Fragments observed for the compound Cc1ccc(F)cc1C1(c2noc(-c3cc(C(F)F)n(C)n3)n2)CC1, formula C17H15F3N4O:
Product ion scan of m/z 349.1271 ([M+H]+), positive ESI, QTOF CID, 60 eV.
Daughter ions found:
intense (>30%): [159.0369, 109.0452]
moderate (5-30%): [134.0526, 133.0453, 84.0250, 83.0300, 81.0455, 80.0378]
faint (<5%): [146.0531, 128.0620, 127.0547, 111.0360]
